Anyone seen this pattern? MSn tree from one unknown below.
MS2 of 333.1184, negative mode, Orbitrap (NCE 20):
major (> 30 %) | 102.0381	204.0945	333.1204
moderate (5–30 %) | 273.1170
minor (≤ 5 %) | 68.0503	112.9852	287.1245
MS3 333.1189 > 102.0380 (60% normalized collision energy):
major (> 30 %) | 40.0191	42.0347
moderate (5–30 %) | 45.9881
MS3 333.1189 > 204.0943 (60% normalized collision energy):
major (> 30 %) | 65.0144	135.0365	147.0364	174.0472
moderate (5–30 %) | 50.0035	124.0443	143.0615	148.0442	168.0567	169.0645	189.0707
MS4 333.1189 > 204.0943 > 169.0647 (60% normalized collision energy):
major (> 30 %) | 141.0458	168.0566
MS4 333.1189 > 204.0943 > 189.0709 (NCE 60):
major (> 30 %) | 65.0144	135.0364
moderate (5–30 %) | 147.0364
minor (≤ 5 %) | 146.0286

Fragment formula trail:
C16H18FN4OS- -(C12H10FN3O)-> C4H8NS-
C16H18FN4OS- -(C5H7NOS)-> C11H11FN3- -(CH4F)-> C10H7N3-
C16H18FN4OS- -(C5H7NOS)-> C11H11FN3- -(CH3)-> C10H8FN3-
Question: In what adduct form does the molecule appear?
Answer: [M-H]-
Question: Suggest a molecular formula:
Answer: C16H19FN4OS
Question: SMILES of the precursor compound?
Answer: c1c(C)nn(-c2ccc(NC(=O)N3CCSCC3)cc2F)c1C
